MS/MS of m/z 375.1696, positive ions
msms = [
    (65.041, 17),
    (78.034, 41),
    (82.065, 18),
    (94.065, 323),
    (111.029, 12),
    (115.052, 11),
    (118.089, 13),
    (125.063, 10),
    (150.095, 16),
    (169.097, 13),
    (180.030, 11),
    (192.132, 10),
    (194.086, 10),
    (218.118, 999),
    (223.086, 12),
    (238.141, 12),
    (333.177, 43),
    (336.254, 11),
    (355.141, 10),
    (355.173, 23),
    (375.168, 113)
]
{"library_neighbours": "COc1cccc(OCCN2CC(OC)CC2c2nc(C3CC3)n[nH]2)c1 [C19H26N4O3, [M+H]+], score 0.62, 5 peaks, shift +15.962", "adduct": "[M+Na]+", "formula": "C18H25FN2O4", "fragments": "218.118 C13H16NO2+; 94.065 C6H8N+; 78.034 C5H4N+", "rdbe": "7", "smiles": "COc1cccc(OCCN2CC(F)CC2C(=O)N2CCOCC2)c1", "instrument": "Bruker timsTOF Pro 2", "collision_energy": "40 eV", "ccs": "191.8"}
